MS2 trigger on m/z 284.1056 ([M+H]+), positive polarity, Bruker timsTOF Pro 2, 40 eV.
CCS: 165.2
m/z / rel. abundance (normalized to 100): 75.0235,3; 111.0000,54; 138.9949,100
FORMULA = C14H18ClNO3
FRAGMENTS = 138.9949 C7H4ClO+, 111.0000 C6H4Cl+, 75.0235 C6H3+
SMILES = CC(C)(C)CN(CC(=O)O)C(=O)c1ccc(Cl)cc1
